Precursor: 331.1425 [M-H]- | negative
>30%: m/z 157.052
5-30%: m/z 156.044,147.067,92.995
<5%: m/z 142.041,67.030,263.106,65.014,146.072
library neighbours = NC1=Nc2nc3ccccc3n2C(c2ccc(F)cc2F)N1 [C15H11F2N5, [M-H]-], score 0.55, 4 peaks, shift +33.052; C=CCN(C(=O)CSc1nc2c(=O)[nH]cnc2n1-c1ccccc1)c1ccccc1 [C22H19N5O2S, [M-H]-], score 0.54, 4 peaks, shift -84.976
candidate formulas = C17H16N8 (0.0 ppm), C16H26ClFN2S (+2.6 ppm), C16H20N4O4 (+4.0 ppm); 25 CHNOPSFCl formulas within 5 ppm
formula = C17H16N8
smiles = c1cc(Nc2cc(C3CC3)[nH]n2)nc(Nc2ccc3nc[nH]c3c2)n1
instrument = Orbitrap ID-X
collision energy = NCE 60
